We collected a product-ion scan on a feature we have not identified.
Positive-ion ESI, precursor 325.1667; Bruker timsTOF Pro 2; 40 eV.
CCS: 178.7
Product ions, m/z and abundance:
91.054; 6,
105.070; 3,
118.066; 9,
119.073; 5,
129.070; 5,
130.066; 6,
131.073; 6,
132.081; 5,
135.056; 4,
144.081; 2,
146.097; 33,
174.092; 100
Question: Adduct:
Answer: [M+H]+
Question: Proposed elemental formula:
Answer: C18H20N4O2
Question: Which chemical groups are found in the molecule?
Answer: amide; lactam; benzene ring; pyrazole
Question: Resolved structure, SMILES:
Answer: C(=O)(NCc1cccc(N2CCCC2=O)c1)c1cc(C2CC2)[nH]n1
